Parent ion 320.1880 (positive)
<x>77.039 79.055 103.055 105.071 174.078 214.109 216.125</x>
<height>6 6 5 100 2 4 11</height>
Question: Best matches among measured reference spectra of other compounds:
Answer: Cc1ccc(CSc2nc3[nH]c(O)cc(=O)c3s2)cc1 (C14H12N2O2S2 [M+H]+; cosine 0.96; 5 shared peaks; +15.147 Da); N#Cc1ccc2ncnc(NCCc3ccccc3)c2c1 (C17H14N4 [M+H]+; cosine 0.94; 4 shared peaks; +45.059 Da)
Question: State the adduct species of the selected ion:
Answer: [M+H]+
Question: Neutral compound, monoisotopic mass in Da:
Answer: 319.1797
Question: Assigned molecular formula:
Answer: C19H21N5
Question: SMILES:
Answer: Cc1ccccc1Cn1c(-c2ccccn2)nnc1N1CCCC1
Question: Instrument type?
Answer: Bruker timsTOF Pro 2
Question: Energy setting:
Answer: 40 eV
Question: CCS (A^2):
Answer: 174.8
